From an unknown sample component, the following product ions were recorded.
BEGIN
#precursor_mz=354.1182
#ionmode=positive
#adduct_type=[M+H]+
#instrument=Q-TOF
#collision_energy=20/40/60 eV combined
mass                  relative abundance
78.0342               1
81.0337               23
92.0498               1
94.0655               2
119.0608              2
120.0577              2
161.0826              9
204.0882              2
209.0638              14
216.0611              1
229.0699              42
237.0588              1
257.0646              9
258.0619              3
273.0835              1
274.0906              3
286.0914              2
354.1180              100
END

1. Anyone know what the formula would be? C15H14F3N5O2
2. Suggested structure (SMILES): Cc1nc2nc(C(F)(F)F)nn2c(C)c1CC(=O)NCc1ccco1
